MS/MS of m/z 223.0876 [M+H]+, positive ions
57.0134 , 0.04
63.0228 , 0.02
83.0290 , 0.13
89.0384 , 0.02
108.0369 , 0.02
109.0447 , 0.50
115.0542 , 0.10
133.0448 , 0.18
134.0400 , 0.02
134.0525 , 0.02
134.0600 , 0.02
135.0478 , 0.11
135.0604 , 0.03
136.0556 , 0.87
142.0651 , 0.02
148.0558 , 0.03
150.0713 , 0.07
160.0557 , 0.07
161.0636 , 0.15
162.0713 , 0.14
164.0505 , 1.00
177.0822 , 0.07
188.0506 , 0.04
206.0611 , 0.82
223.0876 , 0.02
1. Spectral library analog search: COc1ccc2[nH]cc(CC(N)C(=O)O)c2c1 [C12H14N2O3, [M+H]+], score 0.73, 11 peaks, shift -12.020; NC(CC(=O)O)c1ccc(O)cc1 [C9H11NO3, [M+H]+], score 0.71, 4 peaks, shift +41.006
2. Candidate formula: C11H11FN2O2
3. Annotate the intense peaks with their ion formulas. 206.0611 C11H9FNO2+, 136.0556 C8H7FN+, 109.0447 C7H6F+
4. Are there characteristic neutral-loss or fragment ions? 109.0447 = fluorobenzyl
5. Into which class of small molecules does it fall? Organoheterocyclic compounds / Indoles and derivatives
6. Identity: 6-Fluoro-DL-tryptophan
7. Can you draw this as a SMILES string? NC(Cc1c[nH]c2cc(F)ccc12)C(=O)O
8. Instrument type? Orbitrap ID-X, MSn scans merged into one pseudo-MS2
9. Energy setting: NCE 15/20/40/60 merged
